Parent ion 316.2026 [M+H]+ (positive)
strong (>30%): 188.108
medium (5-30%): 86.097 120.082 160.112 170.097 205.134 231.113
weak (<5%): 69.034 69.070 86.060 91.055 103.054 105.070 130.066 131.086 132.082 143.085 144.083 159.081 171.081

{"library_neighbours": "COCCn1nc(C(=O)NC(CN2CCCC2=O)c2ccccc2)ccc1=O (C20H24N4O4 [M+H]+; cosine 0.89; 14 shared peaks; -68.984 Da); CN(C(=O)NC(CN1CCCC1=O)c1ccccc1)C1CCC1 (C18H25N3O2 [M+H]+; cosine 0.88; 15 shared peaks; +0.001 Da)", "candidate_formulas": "C10H27ClFN7O (+1.1 ppm), C18H25N3O2 (+2.1 ppm), C16H24F3N3 (+9.8 ppm); 18 CHNOPSFCl formulas within 10 ppm", "formula": "C18H25N3O2", "smiles": "O=C(NCC1CCC1)NC(CN1CCCC1=O)c1ccccc1", "name": "3-(cyclobutylmethyl)-1-[2-(2-oxopyrrolidin-1-yl)-1-phenylethyl]urea", "instrument": "Bruker timsTOF Pro 2", "collision_energy": "20/40/60 eV combined", "ccs": "180.1"}
